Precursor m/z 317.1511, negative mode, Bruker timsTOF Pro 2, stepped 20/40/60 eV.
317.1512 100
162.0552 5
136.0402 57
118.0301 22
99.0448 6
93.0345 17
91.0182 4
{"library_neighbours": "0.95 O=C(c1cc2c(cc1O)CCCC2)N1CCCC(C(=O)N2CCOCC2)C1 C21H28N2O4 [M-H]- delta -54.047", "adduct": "[M-H]-", "candidate_formulas": "C9H24ClFN6O3 (+0.4 ppm), C10H22N8O2S (-0.8 ppm), C17H22N2O4 (+1.3 ppm), C17H22F4O (-7.2 ppm), C7H21ClF2N10 (-7.4 ppm); 33 CHNOPSFCl formulas within 10 ppm", "formula": "C17H22N2O4", "fragments": "162.0552 C9H8NO2-, 136.0402 C7H6NO2-, 118.0301 C7H4NO-, 99.0448 C5H7O2-, 93.0345 C6H5O-", "rdbe": "8", "smiles": "O=C(c1ccccc1O)N1CCCC(C(=O)N2CCOCC2)C1"}
